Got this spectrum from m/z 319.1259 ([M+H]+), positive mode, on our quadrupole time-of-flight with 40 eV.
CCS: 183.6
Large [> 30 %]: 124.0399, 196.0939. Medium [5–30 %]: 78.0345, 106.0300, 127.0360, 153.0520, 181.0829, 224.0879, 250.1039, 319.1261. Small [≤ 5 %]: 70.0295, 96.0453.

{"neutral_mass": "318.1180", "candidate_formulas": "C17H16F2N2O2 (+2.0 ppm), C11H18N4O7 (+3.4 ppm), C20H15FN2O (+5.6 ppm); 54 CHNOPSFCl formulas within 10 ppm", "formula": "C17H16F2N2O2", "fragments": "224.0879 C12H12F2NO+; 196.0939 C11H12F2N+; 181.0829 C11H11F2+; 153.0520 C9H7F2+; 124.0399 C6H6NO2+", "rdbe": "10", "smiles": "O=C(c1ccc(O)nc1)N1CCC(c2ccc(F)c(F)c2)CC1"}
